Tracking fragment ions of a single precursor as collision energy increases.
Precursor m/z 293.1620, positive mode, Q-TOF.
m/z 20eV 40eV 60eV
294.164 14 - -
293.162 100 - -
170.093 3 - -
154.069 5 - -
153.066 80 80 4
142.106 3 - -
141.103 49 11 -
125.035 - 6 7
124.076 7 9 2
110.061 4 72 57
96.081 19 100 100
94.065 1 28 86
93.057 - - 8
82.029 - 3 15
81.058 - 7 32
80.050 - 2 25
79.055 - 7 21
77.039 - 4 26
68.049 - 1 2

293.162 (C14H21N4O3+) rules the low-energy spectrum, and 96.081 (C6H10N+) rules the high-energy one.
Question: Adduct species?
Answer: [M+H]+
Question: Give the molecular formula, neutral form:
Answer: C14H20N4O3
Question: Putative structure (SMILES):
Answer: CCn1cc(CNC(=O)C23CCC2CNC3)c(=O)[nH]c1=O
